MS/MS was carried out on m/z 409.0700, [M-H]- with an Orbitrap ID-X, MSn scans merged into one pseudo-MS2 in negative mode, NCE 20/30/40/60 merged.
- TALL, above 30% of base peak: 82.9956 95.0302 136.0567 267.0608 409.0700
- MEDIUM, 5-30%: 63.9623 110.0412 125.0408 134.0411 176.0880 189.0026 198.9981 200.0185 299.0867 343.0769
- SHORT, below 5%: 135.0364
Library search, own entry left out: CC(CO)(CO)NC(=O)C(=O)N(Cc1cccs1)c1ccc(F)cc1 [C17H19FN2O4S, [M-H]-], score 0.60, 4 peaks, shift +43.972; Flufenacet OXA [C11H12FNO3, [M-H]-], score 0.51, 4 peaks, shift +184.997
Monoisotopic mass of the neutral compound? 410.0770
Anyone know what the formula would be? C18H19FN2O4S2
Assign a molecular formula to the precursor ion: C18H18FN2O4S2-
Resolved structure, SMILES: COc1ccc(F)cc1S(=O)(=O)N1CC2CC1CC2NC(=O)c1cccs1
